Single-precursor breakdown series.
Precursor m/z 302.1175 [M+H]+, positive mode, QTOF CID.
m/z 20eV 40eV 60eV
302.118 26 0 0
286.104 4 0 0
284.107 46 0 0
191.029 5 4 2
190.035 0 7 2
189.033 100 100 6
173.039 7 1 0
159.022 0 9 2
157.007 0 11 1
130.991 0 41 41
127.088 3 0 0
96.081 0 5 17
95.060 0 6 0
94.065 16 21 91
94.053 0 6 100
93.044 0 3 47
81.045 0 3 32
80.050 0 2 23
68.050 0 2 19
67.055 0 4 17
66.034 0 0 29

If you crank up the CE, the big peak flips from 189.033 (C6H9N2O3S+) to 94.053 (C5H6N2+).
Top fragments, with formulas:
284.107 C12H18N3O3S+; 189.033 C6H9N2O3S+; 157.007 C5H5N2O2S+; 130.991 C3H3N2O2S+; 96.081 C6H10N+; 94.065 C6H8N+; 94.053 C5H6N2+; 93.044 C5H5N2+
Formula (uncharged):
C12H19N3O4S
Q: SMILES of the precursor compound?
COCCn1cc(S(=O)(=O)N2CC(O)C3(CC3)C2)cn1
Substance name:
5-{[1-(2-methoxyethyl)-1H-pyrazol-4-yl]sulfonyl}-5-azaspiro[2.4]heptan-7-ol
